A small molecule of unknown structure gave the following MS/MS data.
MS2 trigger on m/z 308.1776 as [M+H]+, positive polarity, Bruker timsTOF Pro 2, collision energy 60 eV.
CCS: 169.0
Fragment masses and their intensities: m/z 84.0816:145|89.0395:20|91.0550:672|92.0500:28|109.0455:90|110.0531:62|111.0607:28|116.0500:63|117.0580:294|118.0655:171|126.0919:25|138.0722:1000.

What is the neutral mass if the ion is [M+H]+? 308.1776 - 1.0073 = 307.1703 Da.
Formula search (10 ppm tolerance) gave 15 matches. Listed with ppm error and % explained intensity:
C9H22FN9S +0.1 ppm, 89%
C16H22FN3O2 +2.3 ppm, 100%
C9H19F2N9O +7.4 ppm, 90%
C11H20F3N7 -9.5 ppm, 89%
best_formula=C16H22FN3O2 ppm_error=+2.3 rdbe=7
Formulas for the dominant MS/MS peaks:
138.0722 C8H9FN+, loss of C8H14N2O2
118.0655 C8H8N+, loss of C8H15FN2O2
116.0500 C8H6N+, loss of C8H17FN2O2
109.0455 C7H6F+, loss of C9H17N3O2; fluorobenzyl
84.0816 C5H10N+, loss of C11H13FN2O2; tetrahydropyridinium (piperidine type)
Matched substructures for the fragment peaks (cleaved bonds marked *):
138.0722 *CNc1cccc(C)c1F
118.0655 *CNc1cccc(C)c1*
116.0500 *CNc1cccc(C)c1*
109.0455 *c1cccc(C)c1F
The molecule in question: N-(1-acetylpiperidin-4-yl)-2-[(2-fluoro-3-methylphenyl)amino]acetamide (C16H22FN3O2), SMILES N(C(=O)CNc1cccc(C)c1F)C1CCN(C(C)=O)CC1.
